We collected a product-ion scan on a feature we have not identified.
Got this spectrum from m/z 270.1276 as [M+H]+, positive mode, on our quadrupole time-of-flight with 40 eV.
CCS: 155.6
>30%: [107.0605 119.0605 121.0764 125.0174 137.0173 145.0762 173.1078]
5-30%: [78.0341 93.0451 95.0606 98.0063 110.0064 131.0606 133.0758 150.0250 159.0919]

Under [M+H]+, neutral M equals 270.1276 - 1.0073 = 269.1203 Da.
18 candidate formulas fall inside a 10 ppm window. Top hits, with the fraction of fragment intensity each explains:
C10H13F2N7 +1.0 ppm, 75%
C12H19N3O2S +2.0 ppm, 100%
C7H14F3N7O -3.2 ppm, 41%
C10H21FNO4P +4.1 ppm, 30%
C10H24NO3PS -4.2 ppm, 30%
Assigning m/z 137.0173 as C6H5N2S+ works for C12H19N3O2S; the same peak has no subformula in C10H13F2N7.
Most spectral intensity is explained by C12H19N3O2S; it sits at +2.0 ppm with RDBE 5.
Sub-formulas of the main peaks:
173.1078 C11H13N2+, loss of CH7NO2S
145.0762 C9H9N2+, loss of C3H11NO2S
137.0173 C6H5N2S+, loss of C6H15NO2
125.0174 C5H5N2S+, loss of C7H15NO2
121.0764 C7H9N2+, loss of C5H11NO2S
119.0605 C7H7N2+, loss of C5H13NO2S
107.0605 C6H7N2+, loss of C6H13NO2S
Candidate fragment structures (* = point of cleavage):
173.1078 *c1cccnc1N1CCCC(*)CC1
ID: CC1CCCN(c2ncccc2S(N)(=O)=O)CC1  FORMULA: C12H19N3O2S
